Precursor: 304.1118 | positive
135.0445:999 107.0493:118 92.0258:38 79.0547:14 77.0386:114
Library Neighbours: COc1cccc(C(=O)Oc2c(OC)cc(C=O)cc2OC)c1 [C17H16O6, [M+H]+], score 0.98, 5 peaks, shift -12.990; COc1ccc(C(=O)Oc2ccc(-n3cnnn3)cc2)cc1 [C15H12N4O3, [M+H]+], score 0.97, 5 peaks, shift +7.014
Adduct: [M+H]+
Formula: C15H17N3O2S
Fragments: 135.0445 C8H7O2+; 107.0493 C7H7O+; 77.0386 C6H5+
Smiles: COc1ccc(C(=O)N2CCN(c3nccs3)CC2)cc1
Instrument: Bruker timsTOF Pro 2
Collision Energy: 40 eV
Ccs: 169.5
